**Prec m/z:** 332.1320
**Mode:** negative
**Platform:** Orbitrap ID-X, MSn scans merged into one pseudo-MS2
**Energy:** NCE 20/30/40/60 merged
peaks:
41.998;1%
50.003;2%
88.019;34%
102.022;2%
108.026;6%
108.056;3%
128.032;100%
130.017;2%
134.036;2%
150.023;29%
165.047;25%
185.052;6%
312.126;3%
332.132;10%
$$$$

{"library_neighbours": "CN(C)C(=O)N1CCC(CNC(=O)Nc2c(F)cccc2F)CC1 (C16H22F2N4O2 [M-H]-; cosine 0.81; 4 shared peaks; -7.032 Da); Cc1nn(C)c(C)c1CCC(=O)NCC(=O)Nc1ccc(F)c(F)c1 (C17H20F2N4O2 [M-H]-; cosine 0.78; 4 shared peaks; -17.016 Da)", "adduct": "[M-H]-", "neutral_mass": "333.1401", "candidate_formulas": "C16H25F2NS2 (-1.1 ppm), C12H26Cl2FN3O2 (+2.0 ppm), C16H17F2N5O (-2.5 ppm), C18H20FNO4 (+4.9 ppm); 24 CHNOPSFCl formulas within 5 ppm", "formula": "C16H17F2N5O", "fragments": "165.047 C8H6FN2O-, 128.032 C6H4F2N-, 88.019 C6H2N-", "groups": "urea, benzene ring, aryl fluoride", "name": "1-(2,6-difluorophenyl)-3-methyl-3-[1-(6-methylpyridazin-3-yl)azetidin-3-yl]urea", "smiles": "Cc1ccc(N2CC(N(C)C(=O)Nc3c(F)cccc3F)C2)nn1"}
